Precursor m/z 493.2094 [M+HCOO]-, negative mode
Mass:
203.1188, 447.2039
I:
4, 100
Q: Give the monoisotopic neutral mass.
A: 448.2111
Q: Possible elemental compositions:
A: C25H28N4O4 (+0.3 ppm), C21H33FO9 (+0.8 ppm), C16H37ClN4O6S (-2.3 ppm), C17H33Cl2F3N6 (+3.6 ppm), C18H30F6N4S (+3.7 ppm); 84 CHNOPSFCl formulas within 5 ppm
Q: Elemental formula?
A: C25H28N4O4
Q: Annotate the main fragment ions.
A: 447.2039 C25H27N4O4-, 203.1188 C12H15N2O-
Q: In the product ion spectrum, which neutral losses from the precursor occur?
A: CH2O2 (formic acid from the adduct) to 447.2039
Q: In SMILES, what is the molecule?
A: c1cc(C(=O)N2CCCCC2)ccc1NC(=O)CCCc1nc(-c2ccccc2OC)no1
Q: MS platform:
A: Orbitrap ID-X
Q: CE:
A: NCE 15
